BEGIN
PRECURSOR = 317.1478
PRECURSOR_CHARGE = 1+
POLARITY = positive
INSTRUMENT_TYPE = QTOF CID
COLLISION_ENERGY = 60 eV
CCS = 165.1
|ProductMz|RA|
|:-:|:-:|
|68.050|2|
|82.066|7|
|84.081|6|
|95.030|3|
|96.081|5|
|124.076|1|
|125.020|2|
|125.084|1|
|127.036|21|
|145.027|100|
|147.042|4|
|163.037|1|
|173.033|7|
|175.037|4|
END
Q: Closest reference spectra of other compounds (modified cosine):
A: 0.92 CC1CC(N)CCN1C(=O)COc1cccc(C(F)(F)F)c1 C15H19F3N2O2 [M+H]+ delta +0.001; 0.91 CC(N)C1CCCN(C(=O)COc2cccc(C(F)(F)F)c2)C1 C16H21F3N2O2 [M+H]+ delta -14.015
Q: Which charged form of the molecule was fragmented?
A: [M+H]+
Q: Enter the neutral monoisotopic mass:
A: 316.1399
Q: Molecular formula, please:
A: C15H19F3N2O2
Q: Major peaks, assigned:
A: 175.037 C8H6F3O+; 147.042 C7H6F3+; 145.027 C7H4F3+; 96.081 C6H10N+; 84.081 C5H10N+; 82.066 C5H8N+
Q: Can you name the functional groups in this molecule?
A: amide; secondary amine; benzene ring; piperidine; trifluoromethyl
Q: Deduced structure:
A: CNC1CCCN(C(=O)COc2ccc(C(F)(F)F)cc2)C1
